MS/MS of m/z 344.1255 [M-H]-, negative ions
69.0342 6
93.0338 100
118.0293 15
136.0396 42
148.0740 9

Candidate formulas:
C17H19N3O5 (+0.9 ppm), C14H23ClF3NO3 (+2.7 ppm), C9H24ClN7O3S (-6.4 ppm), C10H24N3O8P (+7.8 ppm), C19H21FNO2P (+9.8 ppm); 65 CHNOPSFCl formulas within 10 ppm
Anyone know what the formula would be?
C17H19N3O5
Fragment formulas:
136.0396 C7H6NO2-, 118.0293 C7H4NO-, 93.0338 C6H5O-
The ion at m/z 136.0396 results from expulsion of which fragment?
C10H12N2O3
Functional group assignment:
carboxylic acid; amide; benzene ring; pyrrolidine
Which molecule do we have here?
3-methyl-1-{2-[(5-methyl-1,2,4-oxadiazol-3-yl)methoxy]benzoyl}pyrrolidine-3-carboxylic acid
Identify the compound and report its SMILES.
C(=O)(O)C1(C)CCN(C(=O)c2ccccc2OCc2noc(C)n2)C1
Which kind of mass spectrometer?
Bruker timsTOF Pro 2
Collision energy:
60 eV
Collision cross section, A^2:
190.1
